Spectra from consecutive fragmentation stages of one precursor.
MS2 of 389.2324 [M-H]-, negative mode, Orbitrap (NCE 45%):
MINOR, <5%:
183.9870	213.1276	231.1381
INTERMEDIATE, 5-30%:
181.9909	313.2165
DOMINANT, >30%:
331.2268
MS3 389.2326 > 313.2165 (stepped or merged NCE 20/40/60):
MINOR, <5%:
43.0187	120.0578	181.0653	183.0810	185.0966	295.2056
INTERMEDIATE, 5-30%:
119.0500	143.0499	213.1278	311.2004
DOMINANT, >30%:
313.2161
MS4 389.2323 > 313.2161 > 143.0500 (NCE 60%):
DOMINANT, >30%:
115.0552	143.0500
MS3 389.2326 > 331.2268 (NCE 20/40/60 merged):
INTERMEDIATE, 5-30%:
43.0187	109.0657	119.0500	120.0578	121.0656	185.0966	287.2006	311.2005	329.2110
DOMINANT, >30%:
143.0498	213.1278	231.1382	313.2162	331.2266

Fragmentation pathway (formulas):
C23H33O5- -(C2H4O3)-> C21H29O2- -(C11H22O)-> C10H7O-
C23H33O5- -(C2H2O2)-> C21H31O3-
formula: C23H34O5
class: Benzene and substituted derivatives / Phenoxyacetic acid derivatives
name: Treprostinil
smiles: CCCCCC(O)CCC1C(O)CC2Cc3c(cccc3OCC(=O)O)CC21
